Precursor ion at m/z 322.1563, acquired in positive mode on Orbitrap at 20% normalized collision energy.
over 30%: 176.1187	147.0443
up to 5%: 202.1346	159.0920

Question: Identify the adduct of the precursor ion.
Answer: [M+H]+
Question: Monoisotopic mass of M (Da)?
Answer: 321.1477
Question: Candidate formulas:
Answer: C18H24ClNO2 (-1.7 ppm), C13H24ClF4NO (+2.4 ppm), C11H21ClFN7O (+3.1 ppm), C19H19N3O2 (+4.0 ppm); 18 CHNOPSFCl formulas within 5 ppm
Question: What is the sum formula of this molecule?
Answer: C19H19N3O2
Question: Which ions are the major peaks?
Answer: 176.1187 C10H14N3+, 147.0443 C9H7O2+
Question: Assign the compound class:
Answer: Organoheterocyclic compounds > Diazinanes > Piperazines
Question: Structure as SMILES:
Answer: N1(c2ccccn2)CC2CC1CN2C=CC(=O)c1ccccc1O
